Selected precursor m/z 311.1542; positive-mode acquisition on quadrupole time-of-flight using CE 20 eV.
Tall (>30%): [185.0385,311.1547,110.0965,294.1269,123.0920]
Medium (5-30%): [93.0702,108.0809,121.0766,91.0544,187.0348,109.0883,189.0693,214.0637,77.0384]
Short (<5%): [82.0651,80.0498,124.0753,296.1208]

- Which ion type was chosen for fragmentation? [M+H]+
- Suggest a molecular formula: C14H22N4O2S
- Enter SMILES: NC1CC(NS(=O)(=O)c2cnn(CC3CC3)c2)C12CCC2
